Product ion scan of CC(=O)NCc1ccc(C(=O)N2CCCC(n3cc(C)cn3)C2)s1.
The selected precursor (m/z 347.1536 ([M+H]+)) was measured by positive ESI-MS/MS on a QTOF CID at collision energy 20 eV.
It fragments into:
['182.028' '66', '192.114' '21', '194.064' '4', '206.064' '3', '208.080' '5', '265.101' '34', '276.117' '8', '288.117' '23', '347.154' '100']
